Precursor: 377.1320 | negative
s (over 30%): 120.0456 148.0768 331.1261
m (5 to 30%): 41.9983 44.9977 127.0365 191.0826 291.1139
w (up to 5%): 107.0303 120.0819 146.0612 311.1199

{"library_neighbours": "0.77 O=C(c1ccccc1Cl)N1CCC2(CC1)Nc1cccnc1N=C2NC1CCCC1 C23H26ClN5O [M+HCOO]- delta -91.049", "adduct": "[M+HCOO]-", "candidate_formulas": "C18H18F2N2O2 (+0.5 ppm), C8H25ClN8S2 (+1.8 ppm), C13H18F6N2O (+4.4 ppm); 30 CHNOPSFCl formulas within 5 ppm", "formula": "C18H18F2N2O2", "neutral_losses": "CH2O2 (formic acid from the adduct) to 331.1261", "diagnostic_ions": "41.9983 = cyanate", "groups": "amide; benzene ring; pyridine; aryl fluoride", "smiles": "O=C(NCCc1cccc(F)c1F)c1cc(=O)[nH]c2c1CCCC2", "instrument": "Orbitrap ID-X, MSn scans merged into one pseudo-MS2", "collision_energy": "stepped or merged NCE 15/20/40/60"}
